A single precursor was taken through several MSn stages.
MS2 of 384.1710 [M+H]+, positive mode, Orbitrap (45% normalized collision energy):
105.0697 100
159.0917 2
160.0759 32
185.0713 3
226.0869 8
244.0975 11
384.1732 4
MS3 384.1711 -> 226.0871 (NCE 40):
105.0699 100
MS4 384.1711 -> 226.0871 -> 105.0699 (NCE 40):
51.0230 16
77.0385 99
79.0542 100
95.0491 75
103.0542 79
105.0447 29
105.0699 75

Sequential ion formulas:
C24H22N3O2+ -(C10H10N2)-> C14H12NO2+ -(C6H3NO2)-> C8H9+
1. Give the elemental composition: C24H21N3O2
2. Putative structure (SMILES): Cc1cc(NC(=O)c2cccn(Cc3ccccc3C)c2=O)c2ccccc2n1
